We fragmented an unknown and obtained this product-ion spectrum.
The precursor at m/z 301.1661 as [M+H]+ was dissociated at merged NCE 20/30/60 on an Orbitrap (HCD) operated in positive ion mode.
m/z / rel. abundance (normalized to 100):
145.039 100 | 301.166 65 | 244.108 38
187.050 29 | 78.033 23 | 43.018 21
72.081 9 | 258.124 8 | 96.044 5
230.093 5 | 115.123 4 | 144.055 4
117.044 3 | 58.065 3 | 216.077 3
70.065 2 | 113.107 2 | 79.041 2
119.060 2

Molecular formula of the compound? C16H20N4O2
Any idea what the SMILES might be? n1cccc(-c2noc(C)c2C(=O)N2CCCN(C)CC2)c1
